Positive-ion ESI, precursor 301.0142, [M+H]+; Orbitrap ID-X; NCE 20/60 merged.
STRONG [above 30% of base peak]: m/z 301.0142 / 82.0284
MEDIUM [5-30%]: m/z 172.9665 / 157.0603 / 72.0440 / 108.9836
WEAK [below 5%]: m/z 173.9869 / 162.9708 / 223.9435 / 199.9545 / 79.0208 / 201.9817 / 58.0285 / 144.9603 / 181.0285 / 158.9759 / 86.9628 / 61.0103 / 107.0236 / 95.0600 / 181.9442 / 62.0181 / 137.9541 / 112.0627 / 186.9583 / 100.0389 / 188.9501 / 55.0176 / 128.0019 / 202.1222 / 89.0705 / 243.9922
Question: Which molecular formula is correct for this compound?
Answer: C12H10Cl2N2O3
Question: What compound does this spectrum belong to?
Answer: 6-(3,4-dichlorophenoxy)-1,3-dimethyl-2,4(1H,3H)-pyrimidinedione
Question: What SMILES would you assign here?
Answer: Cn1c(Oc2ccc(Cl)c(Cl)c2)cc(=O)n(C)c1=O
